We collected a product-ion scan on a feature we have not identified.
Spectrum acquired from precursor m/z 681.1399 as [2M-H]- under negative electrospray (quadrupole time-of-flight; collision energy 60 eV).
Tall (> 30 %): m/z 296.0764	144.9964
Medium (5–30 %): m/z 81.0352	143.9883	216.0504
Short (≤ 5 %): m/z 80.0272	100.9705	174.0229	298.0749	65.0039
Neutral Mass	341.0733
Fragments	296.0764 C14H15FNO3S-, 216.0504 C9H11FNO2S-, 144.9964 C5H5O3S-, 80.0272 C5H4O-
Formula	C15H16FNO5S
Smiles	Cc1oc(C(=O)O)cc1S(=O)(=O)N(C)C(C)c1ccc(F)cc1
